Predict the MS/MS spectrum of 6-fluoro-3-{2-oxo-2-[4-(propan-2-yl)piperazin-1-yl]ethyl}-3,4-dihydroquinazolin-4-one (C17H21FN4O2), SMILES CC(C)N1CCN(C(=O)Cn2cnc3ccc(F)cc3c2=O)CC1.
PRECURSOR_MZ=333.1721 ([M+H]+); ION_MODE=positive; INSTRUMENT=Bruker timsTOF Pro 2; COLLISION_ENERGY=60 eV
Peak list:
ProductMz,Rel. Int.,ion
87.092,4,C4H11N2+
100.019,3,
120.025,15,
147.036,100,C8H4FN2+
150.036,5,
177.047,15,C9H6FN2O+
